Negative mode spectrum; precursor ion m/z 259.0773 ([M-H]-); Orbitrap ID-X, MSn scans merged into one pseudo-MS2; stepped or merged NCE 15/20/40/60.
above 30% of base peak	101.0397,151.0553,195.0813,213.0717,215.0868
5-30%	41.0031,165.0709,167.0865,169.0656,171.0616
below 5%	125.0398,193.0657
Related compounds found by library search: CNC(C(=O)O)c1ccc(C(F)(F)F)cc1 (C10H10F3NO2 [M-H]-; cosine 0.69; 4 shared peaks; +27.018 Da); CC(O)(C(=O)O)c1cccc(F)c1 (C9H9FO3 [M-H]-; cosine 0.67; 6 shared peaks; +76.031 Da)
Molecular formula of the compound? C15H13FO3
Precursor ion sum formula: C15H12FO3-
Putative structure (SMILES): CC(O)(C(=O)O)c1ccc(-c2ccccc2)c(F)c1
